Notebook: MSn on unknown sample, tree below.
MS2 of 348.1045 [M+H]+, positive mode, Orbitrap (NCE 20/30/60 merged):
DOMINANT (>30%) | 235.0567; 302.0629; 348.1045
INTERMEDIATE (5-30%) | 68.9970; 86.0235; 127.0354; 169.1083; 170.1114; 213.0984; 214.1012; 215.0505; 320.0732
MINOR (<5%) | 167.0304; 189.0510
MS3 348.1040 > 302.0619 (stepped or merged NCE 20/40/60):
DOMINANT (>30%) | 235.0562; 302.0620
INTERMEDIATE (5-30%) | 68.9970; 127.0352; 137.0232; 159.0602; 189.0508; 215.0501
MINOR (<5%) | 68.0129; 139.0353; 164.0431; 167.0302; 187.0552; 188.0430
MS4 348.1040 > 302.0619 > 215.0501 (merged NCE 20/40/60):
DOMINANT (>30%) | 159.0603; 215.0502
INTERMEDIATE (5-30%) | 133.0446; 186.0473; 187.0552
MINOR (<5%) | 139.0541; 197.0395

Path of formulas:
C18H16F2NO4+ -(C2H6O)-> C16H10F2NO3+ -(C3H2FNO)-> C13H8FO2+
1. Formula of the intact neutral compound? C18H15F2NO4
2. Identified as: ethyl 2-amino-4-(2,4-difluorophenyl)-7-hydroxy-4H-chromene-3-carboxylate
3. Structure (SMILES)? CCOC(=O)C1=C(N)Oc2cc(O)ccc2C1c1ccc(F)cc1F
